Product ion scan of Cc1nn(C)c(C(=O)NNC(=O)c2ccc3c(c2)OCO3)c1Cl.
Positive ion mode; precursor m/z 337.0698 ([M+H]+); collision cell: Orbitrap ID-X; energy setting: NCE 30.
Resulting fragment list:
131.0369 17
149.0232 100
163.0501 5
172.0271 2
263.0308 11
319.0596 3
337.0689 6
